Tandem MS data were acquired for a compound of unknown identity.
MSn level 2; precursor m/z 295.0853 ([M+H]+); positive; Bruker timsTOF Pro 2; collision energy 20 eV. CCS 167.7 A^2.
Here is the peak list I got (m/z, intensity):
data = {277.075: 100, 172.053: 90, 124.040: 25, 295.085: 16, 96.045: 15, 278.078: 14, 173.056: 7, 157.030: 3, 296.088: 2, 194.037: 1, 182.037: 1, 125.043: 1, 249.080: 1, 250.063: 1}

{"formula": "C14H15ClN2O3", "smiles": "COc1cc(Cl)c(C)cc1NC(=O)Cc1cc(C)on1"}
